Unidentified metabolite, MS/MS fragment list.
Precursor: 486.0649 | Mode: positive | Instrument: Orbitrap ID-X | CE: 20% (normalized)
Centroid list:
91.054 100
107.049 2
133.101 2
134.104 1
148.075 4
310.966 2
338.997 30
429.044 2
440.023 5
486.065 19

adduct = [M+H]+
neutral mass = 485.0586
precursor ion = C22H21BrN3O5+
fragments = 440.023 C20H15BrN3O4+, 338.997 C13H12BrN2O4+, 91.054 C7H7+
diagnostic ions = 91.054 = benzyl/tropylium
formula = C22H20BrN3O5
smiles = CCOC(=O)c1nn(-c2cccc(Br)c2)c(=O)cc1OCC(=O)NCc1ccccc1
